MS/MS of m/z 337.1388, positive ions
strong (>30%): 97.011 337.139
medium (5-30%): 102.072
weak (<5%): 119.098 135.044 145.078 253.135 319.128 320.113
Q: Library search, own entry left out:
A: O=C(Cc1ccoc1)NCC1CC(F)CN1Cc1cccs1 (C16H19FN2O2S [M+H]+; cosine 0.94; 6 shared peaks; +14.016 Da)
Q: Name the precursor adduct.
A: [M+H]+
Q: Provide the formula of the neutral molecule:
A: C17H21FN2O2S
Q: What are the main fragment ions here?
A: 320.113 C17H19FNO2S+, 253.135 C13H18FN2O2+, 102.072 C5H9FN+, 97.011 C5H5S+
Q: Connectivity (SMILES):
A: O=C(CCc1ccoc1)NCC1CC(F)CN1Cc1cccs1
Q: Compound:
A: N-{[(2S,4S)-4-fluoro-1-[(thiophen-2-yl)methyl]pyrrolidin-2-yl]methyl}-3-(furan-3-yl)propanamide
Q: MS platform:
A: Bruker timsTOF Pro 2
Q: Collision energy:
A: 20/40/60 eV combined
Q: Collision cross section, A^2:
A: 174.1
